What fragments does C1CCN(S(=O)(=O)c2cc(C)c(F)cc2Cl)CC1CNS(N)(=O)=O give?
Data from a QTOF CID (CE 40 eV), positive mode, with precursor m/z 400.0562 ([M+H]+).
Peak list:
82.0661 (3, C5H8N+), 84.0814 (3, C5H10N+), 94.0651 (3, C6H8N+), 95.0734 (3, C6H9N+), 96.0816 (3, C6H10N+), 107.0301 (4, C7H4F+), 116.9905 (2), 131.0060 (3, C6H5ClF+), 143.0063 (100, C7H5ClF+), 159.0014 (56), 171.0123 (52), 175.0545 (5), 206.9684 (65), 250.0119 (2), 302.0411 (2, C13H14ClFNO2S+), 304.0567 (3, C13H16ClFNO2S+)
